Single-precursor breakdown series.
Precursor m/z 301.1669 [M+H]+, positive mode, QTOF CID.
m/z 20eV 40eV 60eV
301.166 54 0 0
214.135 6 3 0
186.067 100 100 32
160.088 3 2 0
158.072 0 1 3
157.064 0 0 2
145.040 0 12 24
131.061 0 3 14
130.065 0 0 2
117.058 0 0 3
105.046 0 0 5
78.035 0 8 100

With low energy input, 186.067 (C10H8N3O+) is the prominent product ion; with high energy input, 78.035 (C5H4N+) is.
FRAGMENTS: 186.067 C10H8N3O+; 145.040 C8H5N2O+; 78.035 C5H4N+
FORMULA: C16H20N4O2
SMILES: N1(C(=O)c2cnn(-c3ccccn3)c2C)CCOC(C)(C)C1
